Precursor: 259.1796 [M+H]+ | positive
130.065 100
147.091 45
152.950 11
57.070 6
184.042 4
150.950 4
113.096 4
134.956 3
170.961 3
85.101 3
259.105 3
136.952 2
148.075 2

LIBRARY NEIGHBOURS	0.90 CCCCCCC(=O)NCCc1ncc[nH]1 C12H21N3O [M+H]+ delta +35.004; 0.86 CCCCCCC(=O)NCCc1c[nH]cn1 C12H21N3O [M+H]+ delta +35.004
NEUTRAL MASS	258.1732
FORMULA	C16H22N2O
PRECURSOR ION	C16H23N2O+
FRAGMENTS	147.091 C9H11N2+, 130.065 C9H8N+, 113.096 C7H13O+, 57.070 C4H9+
SMILES	c1ccc2[nH]c(C)c(NC(=O)CCC(C)(C)C)c2c1
INSTRUMENT	Orbitrap ID-X
COLLISION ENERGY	NCE 30
